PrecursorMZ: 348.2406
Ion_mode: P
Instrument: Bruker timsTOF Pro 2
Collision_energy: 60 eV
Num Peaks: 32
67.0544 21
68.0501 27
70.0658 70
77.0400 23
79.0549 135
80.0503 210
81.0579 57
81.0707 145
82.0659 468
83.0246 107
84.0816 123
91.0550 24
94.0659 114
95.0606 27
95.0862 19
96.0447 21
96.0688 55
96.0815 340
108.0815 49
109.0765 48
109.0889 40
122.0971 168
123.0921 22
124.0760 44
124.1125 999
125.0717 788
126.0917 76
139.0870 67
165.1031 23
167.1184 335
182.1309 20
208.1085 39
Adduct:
[M+H]+
Monoisotopic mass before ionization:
347.2321
Proposed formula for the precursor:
C18H30N5O2+
Interpreted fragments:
125.0717 C6H9N2O+; 124.1125 C8H14N+; 82.0659 C5H8N+
Interpret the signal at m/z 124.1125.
C8H14N+
Which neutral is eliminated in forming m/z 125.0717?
C12H21N3O
Any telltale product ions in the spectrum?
84.0816 = tetrahydropyridinium (piperidine type)
Empirical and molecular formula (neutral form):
C18H29N5O2
Unsaturation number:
7
Moieties:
tertiary amine; urea; piperidine
SMILES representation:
C=CCN1CCC(NC(=O)N2CCCC(Cc3nc(C)no3)C2)CC1
What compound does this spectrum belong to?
3-[(3-methyl-1,2,4-oxadiazol-5-yl)methyl]-N-[1-(prop-2-en-1-yl)piperidin-4-yl]piperidine-1-carboxamide
